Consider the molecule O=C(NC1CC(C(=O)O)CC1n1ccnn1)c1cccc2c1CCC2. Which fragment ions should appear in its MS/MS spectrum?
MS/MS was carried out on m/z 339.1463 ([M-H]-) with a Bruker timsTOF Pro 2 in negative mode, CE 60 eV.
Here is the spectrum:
140.050=1.00
142.067=0.80
123.093=0.78
68.026=0.29
81.046=0.22
160.076=0.21
184.077=0.19
156.083=0.15
167.083=0.10
94.052=0.09
121.076=0.09
239.154=0.08
117.069=0.08
158.063=0.06
233.107=0.05
182.060=0.05
